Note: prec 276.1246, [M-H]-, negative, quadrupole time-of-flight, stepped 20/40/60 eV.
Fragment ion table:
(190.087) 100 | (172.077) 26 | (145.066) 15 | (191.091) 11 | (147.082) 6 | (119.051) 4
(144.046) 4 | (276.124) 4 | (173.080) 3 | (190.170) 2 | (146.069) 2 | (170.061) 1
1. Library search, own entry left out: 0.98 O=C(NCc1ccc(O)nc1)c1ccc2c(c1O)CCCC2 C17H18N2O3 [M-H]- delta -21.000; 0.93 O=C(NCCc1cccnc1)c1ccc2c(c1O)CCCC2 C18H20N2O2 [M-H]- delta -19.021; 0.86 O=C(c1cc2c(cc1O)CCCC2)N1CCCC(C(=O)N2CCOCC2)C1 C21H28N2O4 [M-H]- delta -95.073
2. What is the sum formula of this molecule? C15H19NO4
3. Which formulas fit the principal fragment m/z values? 190.087 C11H12NO2-; 172.077 C11H10NO-; 145.066 C10H9O-
4. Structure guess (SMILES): COC(=O)CCNC(=O)c1cc2c(cc1O)CCCC2
